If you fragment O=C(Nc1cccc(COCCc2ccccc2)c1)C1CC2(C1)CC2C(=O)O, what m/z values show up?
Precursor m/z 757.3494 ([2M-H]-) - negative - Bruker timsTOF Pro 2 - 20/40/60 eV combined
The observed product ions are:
# +++ (over 30%)
378.172 [C23H24NO4-]
# ++ (5 to 30%)
334.183 [C22H24NO2-] 151.040 [C8H7O3-] 226.125 [C15H16NO-]
# + (up to 5%)
122.059
